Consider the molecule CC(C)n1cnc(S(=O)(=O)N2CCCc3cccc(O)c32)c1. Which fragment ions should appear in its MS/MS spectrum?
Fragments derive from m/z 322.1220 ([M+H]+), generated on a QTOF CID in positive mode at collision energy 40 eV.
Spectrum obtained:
mass/charge: 103.0545 130.0657 131.0496 132.0810 133.0526 134.0600 148.0763 149.0839 157.0441
abundance: 7.6 3.2 18.2 2.5 2.6 2.2 83.6 100.0 4.0
CCS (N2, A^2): 173.3
